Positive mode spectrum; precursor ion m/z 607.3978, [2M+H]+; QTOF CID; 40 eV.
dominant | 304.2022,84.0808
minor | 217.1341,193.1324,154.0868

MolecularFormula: C17H25N3O2
What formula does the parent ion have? C34H51N6O4+
Structure, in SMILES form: CCN(Cc1cccc(NC(=O)C2CCCCN2)c1)C(C)=O
